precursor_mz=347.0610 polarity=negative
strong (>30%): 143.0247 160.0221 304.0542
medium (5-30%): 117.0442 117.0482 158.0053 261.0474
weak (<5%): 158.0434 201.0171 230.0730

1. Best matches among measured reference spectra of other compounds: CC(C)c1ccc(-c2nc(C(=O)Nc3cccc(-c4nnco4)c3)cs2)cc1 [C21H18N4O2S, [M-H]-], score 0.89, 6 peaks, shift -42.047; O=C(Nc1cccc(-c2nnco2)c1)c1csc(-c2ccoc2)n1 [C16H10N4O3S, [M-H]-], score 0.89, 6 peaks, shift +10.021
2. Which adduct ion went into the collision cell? [M-H]-
3. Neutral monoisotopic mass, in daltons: 348.0681
4. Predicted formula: C18H12N4O2S
5. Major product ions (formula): 261.0474 C16H9N2S-; 160.0221 C9H6NS-; 158.0053 C9H4NS-; 143.0247 C8H3N2O-; 117.0442 C7H5N2-
6. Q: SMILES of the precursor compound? c1(-c2nc(C(=O)Nc3ccc(-c4nnco4)cc3)cs2)ccccc1
7. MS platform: Bruker timsTOF Pro 2
8. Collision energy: 40 eV
9. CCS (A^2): 188.5
